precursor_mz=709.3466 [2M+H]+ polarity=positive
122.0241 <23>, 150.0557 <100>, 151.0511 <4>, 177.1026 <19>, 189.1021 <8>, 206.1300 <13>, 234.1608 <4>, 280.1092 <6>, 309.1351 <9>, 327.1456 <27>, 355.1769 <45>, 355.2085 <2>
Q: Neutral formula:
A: C19H22N4O3
Q: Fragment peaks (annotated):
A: 355.1769 C19H23N4O3+, 327.1456 C17H19N4O3+, 177.1026 C10H13N2O+, 150.0557 C8H8NO2+, 122.0241 C6H4NO2+
Q: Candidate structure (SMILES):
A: CCOc1ncccc1C(=O)NCC1CC(=O)N(C)C1c1cccnc1
Q: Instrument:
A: Bruker timsTOF Pro 2
Q: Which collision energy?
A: 60 eV
Q: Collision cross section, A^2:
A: 264.6
